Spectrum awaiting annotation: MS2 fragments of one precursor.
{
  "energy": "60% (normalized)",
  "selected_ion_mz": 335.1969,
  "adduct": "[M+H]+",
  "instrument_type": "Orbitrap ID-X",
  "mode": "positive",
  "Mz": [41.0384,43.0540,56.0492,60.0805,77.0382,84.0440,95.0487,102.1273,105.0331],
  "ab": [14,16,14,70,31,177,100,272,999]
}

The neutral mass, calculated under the [M+H]+ assumption, is 335.1969 - 1.0073 = 334.1896 Da.
Candidates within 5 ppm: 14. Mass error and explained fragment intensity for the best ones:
C11H26N8O2S -1.0 ppm, 41%
C18H26N2O4 +1.1 ppm, 100%
C16H28F2N2OS +1.7 ppm, 41%
C15H27FN2O5 -2.3 ppm, 39%
C12H27N6O3P +4.2 ppm, 41%
The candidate C18H26N2O4 wins on explained fragment intensity; error +1.1 ppm, RDBE 7.
Reading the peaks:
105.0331 C7H5O+, loss of C11H22N2O3; benzoyl
102.1273 C6H16N+, loss of C12H11NO4
95.0487 C6H7O+, loss of C12H20N2O3
84.0440 C4H6NO+, loss of C14H21NO3
60.0805 C3H10N+, loss of C15H17NO4
Chemical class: Carboxylic acids and derivatives / Amino acids, peptides, and analogues
Our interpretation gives proglumide (C18H26N2O4): CCCN(CCC)C(=O)C(CCC(=O)O)NC(=O)c1ccccc1
